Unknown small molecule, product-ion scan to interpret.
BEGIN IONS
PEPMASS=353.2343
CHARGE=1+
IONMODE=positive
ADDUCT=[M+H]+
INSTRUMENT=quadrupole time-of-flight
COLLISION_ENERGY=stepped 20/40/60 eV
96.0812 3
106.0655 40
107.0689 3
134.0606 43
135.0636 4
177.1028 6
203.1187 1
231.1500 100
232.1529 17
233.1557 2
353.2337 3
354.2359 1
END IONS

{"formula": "C21H28N4O", "smiles": "CN(Cc1ccccn1)C1CCCN(Cc2ccc(C(N)=O)cc2)CC1"}
